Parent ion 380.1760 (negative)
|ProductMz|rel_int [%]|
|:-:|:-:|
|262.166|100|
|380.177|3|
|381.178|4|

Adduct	[M-H]-
Neutral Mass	381.1835
Candidate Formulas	C17H27N5O3S (-0.5 ppm), C14H25F2N5O5 (+2.4 ppm), C18H28N3O4P (+4.0 ppm), C17H27ClF3N3O (+10.0 ppm); 64 CHNOPSFCl formulas within 10 ppm
Formula	C17H27N5O3S
Smiles	C1CCCC1N1CCN(C(=O)Nc2ccnn2C2CCS(=O)(=O)C2)CC1
Instrument	Bruker timsTOF Pro 2
Collision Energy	20 eV
Ccs	214.9
